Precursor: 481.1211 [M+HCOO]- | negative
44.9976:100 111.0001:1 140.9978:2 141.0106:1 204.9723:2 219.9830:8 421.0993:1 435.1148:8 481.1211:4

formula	C21H25ClN2O4S
smiles	c1cc(OC)c(S(=O)(=O)N2CCC(C(=O)NCCc3ccccc3)CC2)cc1Cl
instrument	Orbitrap ID-X
collision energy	stepped or merged NCE 15/20/60
